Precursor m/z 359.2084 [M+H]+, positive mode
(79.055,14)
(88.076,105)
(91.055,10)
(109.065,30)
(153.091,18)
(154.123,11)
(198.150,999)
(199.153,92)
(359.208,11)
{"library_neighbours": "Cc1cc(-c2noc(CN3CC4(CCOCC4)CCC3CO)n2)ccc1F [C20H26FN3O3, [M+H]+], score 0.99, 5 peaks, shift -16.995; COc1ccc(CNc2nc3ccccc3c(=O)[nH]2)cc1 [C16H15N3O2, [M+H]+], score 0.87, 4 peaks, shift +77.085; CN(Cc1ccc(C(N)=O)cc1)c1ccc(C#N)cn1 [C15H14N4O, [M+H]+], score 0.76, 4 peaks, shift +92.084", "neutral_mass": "358.2005", "formula": "C19H26N4O3", "fragments": "198.150 C11H20NO2+, 88.076 C4H10NO+", "smiles": "Cc1ccnc(-c2noc(CN3CC4(CCOCC4)CCC3CO)n2)c1", "instrument": "Bruker timsTOF Pro 2", "collision_energy": "stepped 20/40/60 eV", "ccs": "184.9"}
